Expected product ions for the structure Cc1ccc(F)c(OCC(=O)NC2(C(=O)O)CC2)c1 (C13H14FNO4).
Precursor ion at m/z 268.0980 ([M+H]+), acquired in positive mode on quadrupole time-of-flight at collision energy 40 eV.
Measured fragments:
**> 30 %** 97.053 [C5H7NO+],139.056 [C8H8FO+]
**5–30 %** 68.051 [C4H6N+],91.054 [C7H7+],105.070 [C8H9+],109.045 [C7H6F+],111.061 [C7H8F+],118.065 [C8H8N+],131.051,137.051,137.075,177.094
Collision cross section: 156.7
